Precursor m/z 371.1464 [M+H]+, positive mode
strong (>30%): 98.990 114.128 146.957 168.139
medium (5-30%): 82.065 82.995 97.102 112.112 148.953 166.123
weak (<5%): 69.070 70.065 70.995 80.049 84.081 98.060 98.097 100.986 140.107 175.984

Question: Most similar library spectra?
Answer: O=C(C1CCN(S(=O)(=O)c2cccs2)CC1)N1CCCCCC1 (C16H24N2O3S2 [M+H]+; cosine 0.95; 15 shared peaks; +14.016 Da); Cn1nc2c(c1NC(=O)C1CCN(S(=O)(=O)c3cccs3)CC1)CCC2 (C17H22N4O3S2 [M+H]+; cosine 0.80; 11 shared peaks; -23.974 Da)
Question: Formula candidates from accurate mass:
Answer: C17H26N2O3S2 (+1.7 ppm), C11H27N6O2PS2 (+4.5 ppm), C13H22N8OS2 (+9.0 ppm); 99 CHNOPSFCl formulas within 10 ppm
Question: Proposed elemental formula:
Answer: C17H26N2O3S2
Question: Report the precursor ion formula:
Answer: C17H27N2O3S2+
Question: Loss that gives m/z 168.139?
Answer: C7H9NO2S2
Question: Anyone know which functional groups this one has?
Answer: amide; sulfonamide; piperidine; thiophene
Question: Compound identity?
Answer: 3,5-dimethyl-1-[1-(thiophene-2-sulfonyl)piperidine-4-carbonyl]piperidine
Question: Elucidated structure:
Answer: C1C(C)CC(C)CN1C(=O)C1CCN(S(=O)(=O)c2cccs2)CC1
Question: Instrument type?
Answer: Bruker timsTOF Pro 2
Question: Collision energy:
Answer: 60 eV
Question: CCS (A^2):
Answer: 185.3
